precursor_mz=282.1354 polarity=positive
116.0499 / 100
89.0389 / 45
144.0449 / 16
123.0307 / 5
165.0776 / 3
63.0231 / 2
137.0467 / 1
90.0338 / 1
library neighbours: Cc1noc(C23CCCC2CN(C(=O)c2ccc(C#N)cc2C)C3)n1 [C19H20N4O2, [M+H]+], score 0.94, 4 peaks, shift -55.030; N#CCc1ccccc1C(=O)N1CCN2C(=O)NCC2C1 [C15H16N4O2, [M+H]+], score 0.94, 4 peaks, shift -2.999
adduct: [M+H]+
formula: C15H15N5O
precursor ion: C15H16N5O+
fragments: 144.0449 C9H6NO+, 123.0307 C4H3N4O+, 116.0499 C8H6N+
groups: amide; pyridine
smiles: O=C(Nc1nnc2n1CCCC2)c1cc2ccccn2c1
instrument: Bruker timsTOF Pro 2
collision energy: 60 eV
ccs: 166.9
